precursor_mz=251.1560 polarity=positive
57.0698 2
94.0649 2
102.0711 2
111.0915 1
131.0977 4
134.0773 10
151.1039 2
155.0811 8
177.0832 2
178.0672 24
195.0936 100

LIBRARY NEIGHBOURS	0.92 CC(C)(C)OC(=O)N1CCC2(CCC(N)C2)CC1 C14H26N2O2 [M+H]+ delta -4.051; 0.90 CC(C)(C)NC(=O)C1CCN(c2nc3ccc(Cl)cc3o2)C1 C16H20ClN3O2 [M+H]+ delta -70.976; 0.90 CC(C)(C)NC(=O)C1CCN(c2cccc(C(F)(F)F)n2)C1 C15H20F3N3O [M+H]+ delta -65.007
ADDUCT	[M+H]+
NEUTRAL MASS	250.1493
CANDIDATE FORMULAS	C11H20F2N2O2 (-2.2 ppm), C14H19FN2O (+2.3 ppm), C13H24ClFO (-5.0 ppm); 5 CHNOPSFCl formulas within 5 ppm
FORMULA	C11H20F2N2O2
FRAGMENTS	195.0936 C7H13F2N2O2+; 178.0672 C7H10F2NO2+; 155.0811 C7H11N2O2+; 134.0773 C6H10F2N+; 131.0977 C6H12FN2+
NEUTRAL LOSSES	C4H8 (butene) to 195.0936
SMILES	CC(C)(C)OC(=O)N1CCC(CN)C(F)(F)C1
NAME	TERT-BUTYL 4-(AMINOMETHYL)-3,3-DIFLUOROPIPERIDINE-1-CARBOXYLATE
INSTRUMENT	Orbitrap ID-X
COLLISION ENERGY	NCE 20%
